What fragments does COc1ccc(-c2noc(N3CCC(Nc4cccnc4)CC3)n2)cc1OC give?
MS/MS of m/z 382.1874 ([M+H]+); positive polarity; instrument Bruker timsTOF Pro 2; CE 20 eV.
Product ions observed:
# strong (>30%)
382.1878 [C20H24N5O3+], 204.1138 [C11H14N3O+], 176.0826 [C9H10N3O+]
# medium (5-30%)
339.1813, 288.1342 [C15H18N3O3+], 205.0608 [C10H9N2O3+], 159.0919 [C10H11N2+], 84.0808 [C5H10N+]
# weak (<5%)
121.0399 [C6H5N2O+]
Collision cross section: 187.7
